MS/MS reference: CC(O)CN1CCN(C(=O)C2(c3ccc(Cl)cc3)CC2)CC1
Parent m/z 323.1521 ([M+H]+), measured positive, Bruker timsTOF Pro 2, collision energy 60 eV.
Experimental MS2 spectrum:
89.0391 3
115.0550 79
116.0627 100
125.0160 2
149.0166 2
151.0315 7
Collision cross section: 177.7
